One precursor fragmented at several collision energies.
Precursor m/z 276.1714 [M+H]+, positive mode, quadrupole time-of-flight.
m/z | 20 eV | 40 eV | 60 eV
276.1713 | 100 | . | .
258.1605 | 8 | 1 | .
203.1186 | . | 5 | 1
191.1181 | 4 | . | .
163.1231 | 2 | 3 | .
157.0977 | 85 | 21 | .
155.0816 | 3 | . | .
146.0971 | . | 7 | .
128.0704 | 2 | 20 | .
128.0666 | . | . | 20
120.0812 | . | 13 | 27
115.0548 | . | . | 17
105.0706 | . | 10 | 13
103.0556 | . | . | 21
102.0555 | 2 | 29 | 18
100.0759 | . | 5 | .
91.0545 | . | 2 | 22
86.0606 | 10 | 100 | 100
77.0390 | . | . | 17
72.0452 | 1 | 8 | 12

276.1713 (C15H22N3O2+) dominates at low energy and 86.0606 (C4H8NO+) at high energy.
What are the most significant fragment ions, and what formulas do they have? 157.0977 C7H13N2O2+, 128.0704 C6H10NO2+, 120.0812 C8H10N+, 115.0548 C9H7+, 105.0706 C8H9+, 103.0556 C8H7+, 102.0555 C4H8NO2+, 91.0545 C7H7+
Q: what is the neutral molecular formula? C15H21N3O2
Name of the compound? 2-(2-phenylpiperazine-1-carbonyl)morpholine
Translate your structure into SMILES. O=C(C1CNCCO1)N1CCNCC1c1ccccc1
